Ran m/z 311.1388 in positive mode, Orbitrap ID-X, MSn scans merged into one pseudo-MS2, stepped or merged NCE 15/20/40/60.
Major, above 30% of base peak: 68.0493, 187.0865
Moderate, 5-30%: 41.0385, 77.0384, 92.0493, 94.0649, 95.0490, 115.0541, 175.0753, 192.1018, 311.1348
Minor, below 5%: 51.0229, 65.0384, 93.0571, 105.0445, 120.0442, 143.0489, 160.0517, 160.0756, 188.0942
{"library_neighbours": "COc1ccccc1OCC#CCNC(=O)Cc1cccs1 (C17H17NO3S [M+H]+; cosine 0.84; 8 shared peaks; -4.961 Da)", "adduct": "[M+H]+", "formula": "C18H18N2O3", "fragments": "187.0865 C11H11N2O+; 94.0649 C6H8N+; 92.0493 C6H6N+; 77.0384 C6H5+; 68.0493 C4H6N+", "diagnostic_ions": "77.0384 = phenyl", "smiles": "COc1ccccc1OCC#CCNC(=O)Nc1ccccc1"}
